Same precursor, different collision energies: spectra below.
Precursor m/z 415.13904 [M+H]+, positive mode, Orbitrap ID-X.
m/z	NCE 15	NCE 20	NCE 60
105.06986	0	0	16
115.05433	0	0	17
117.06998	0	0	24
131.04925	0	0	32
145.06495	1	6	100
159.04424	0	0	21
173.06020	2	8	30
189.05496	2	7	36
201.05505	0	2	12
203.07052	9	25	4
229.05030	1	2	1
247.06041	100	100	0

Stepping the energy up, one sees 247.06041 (C13H11O5+) lose its lead to 145.06495 (C10H9O+).
- Which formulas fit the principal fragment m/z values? 247.06041 C13H11O5+; 203.07052 C12H11O3+; 201.05505 C12H9O3+; 189.05496 C11H9O3+; 173.06020 C11H9O2+; 159.04424 C10H7O2+; 145.06495 C10H9O+; 131.04925 C9H7O+
- Elemental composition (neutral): C22H22O8
- What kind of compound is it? Lignans, neolignans and related compounds > Lignan lactones
- NP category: Shikimates and Phenylpropanoids; Lignans; Arylnaphthalene and aryltetralin lignans
- Identified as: beta-Peltatin
- SMILES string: c12c(cc3c(c1O)OCO3)C(c1cc(OC)c(OC)c(OC)c1)C1C(=O)OCC1C2
